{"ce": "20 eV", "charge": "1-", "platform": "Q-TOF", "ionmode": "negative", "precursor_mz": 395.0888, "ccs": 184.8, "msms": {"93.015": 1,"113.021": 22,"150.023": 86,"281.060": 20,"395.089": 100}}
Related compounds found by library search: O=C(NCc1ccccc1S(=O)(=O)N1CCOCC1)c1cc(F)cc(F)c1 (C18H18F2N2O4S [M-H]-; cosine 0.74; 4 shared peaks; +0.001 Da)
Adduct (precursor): [M-H]-
Give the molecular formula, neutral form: C18H18F2N2O4S
Interpreted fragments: 281.060 C12H13N2O4S-, 150.023 C4H8NO3S-, 113.021 C6H3F2-
Can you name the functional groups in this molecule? amide; sulfonamide; benzene ring; morpholine; aryl fluoride
So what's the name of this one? 2,5-difluoro-N-{[2-(morpholine-4-sulfonyl)phenyl]methyl}benzamide
Putative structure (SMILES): O=C(NCc1ccccc1S(=O)(=O)N1CCOCC1)c1cc(F)ccc1F
